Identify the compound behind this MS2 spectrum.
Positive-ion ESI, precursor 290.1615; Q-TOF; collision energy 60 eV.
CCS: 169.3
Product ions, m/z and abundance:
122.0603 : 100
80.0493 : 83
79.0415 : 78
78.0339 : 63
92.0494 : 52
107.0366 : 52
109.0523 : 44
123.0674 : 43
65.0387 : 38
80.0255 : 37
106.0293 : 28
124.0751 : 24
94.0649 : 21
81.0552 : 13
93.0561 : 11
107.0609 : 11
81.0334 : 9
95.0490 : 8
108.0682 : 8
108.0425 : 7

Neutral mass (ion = [M+H]+): 290.1615 - 1.0073 = 289.1542 Da.
Accurate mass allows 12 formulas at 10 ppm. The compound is C14H19N5O2 (+1.2 ppm, 8 rings plus double bonds).
Peak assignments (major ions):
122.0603 C7H8NO+, loss of C7H12N4O
109.0523 C4H5N4+, loss of C10H15NO2
107.0366 C4H3N4+, loss of C10H17NO2
92.0494 C6H6N+, loss of C8H14N4O2
80.0493 C5H6N+, loss of C9H14N4O2
80.0255 C3H2N3+, loss of C11H18N2O2
79.0415 C5H5N+, loss of C9H15N4O2
78.0339 C5H4N+, loss of C9H16N4O2
65.0387 C5H5+, loss of C9H15N5O2
Matched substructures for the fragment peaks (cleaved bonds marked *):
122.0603 *Cc1cncc(OC)c1
92.0494 *Cc1cncc(*)c1
80.0493 *c1cncc(*)c1
80.0255 *C(*)c1c[nH]nn1
Verdict: 3-methoxy-5-{[(3S,4S)-3-methoxy-4-(1H-1,2,3-triazol-4-yl)pyrrolidin-1-yl]methyl}pyridine, formula C14H19N5O2, SMILES COc1cncc(CN2CC(OC)C(c3c[nH]nn3)C2)c1.
